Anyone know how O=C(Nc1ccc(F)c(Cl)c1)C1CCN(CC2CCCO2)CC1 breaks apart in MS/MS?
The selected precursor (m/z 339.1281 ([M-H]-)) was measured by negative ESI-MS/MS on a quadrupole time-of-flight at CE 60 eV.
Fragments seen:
144.0022 65
149.0281 12
162.0362 13
183.9978 13
198.0127 100
212.0285 11
232.1351 6
283.1460 12
CCS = 188.0
